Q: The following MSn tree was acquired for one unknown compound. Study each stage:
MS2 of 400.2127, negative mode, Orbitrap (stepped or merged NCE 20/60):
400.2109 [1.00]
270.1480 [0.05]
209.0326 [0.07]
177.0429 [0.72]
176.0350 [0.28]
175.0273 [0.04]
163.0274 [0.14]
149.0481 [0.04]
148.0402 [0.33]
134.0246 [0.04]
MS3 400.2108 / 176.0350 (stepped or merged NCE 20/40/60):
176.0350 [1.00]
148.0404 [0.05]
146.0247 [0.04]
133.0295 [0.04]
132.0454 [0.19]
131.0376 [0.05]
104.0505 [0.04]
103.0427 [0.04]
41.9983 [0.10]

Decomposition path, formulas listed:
C23H30NO5-, minus C14H24O2 gives C9H6NO3-
Adduct	[M-H]-
Formula	C23H31NO5
Class	Organoheterocyclic compounds > Isoindoles and derivatives > Isoindolines
Name	Chartarlactam J
Smiles	CC1CCC2C(C)(C)C(O)C(O)CC2(C)C12Cc1c(O)cc3c(c1O2)CNC3=O
